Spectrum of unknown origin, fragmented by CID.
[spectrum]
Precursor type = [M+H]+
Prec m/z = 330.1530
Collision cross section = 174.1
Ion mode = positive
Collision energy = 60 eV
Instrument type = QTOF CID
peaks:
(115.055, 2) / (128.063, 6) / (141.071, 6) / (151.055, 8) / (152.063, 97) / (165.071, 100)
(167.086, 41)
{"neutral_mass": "329.1449", "formula": "C19H23NO2S", "smiles": "C1CCN(C(c2ccccc2)c2ccccc2)CC1S(C)(=O)=O"}
